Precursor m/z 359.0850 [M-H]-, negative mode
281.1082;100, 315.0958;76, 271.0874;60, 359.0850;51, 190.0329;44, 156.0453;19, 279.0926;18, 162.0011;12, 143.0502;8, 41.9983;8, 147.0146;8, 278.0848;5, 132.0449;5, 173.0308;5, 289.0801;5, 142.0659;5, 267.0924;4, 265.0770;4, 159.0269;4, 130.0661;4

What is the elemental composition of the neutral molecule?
C21H16N2O2S
What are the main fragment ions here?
315.0958 C20H15N2S-; 281.1082 C20H13N2-; 279.0926 C20H11N2-; 271.0874 C18H11N2O-; 190.0329 C10H8NOS-; 162.0011 C8H4NOS-; 147.0146 C8H5NS-; 41.9983 CNO-
Predicted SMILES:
CC1SC2(C(=O)Nc3ccccc32)N(c2ccc3ccccc3c2)C1=O
Instrument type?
Orbitrap ID-X, MSn scans merged into one pseudo-MS2
Energy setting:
NCE 20/30/40/60 merged
